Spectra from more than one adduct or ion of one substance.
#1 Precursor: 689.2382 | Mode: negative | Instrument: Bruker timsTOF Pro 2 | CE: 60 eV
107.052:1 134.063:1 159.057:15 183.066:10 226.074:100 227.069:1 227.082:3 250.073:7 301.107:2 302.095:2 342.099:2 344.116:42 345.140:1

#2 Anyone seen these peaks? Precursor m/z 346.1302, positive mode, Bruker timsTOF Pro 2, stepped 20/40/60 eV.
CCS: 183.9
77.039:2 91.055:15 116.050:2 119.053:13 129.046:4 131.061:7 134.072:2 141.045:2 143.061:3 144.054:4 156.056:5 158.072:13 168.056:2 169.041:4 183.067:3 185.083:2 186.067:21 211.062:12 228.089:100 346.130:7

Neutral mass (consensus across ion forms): 345.1227 from 689.2382 as [2M-H]-, 345.1229 from 346.1302 as [M+H]+
Deduce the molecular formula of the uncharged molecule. C19H15N5O2. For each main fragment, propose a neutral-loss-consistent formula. from the [2M-H]- precursor, 344.116 C19H14N5O2-, 250.073 C13H8N5O-, 226.074 C11H8N5O-. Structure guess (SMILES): O=c1[nH]c(NC2COc3ccccc32)nc2c1cnn2-c1ccccc1.
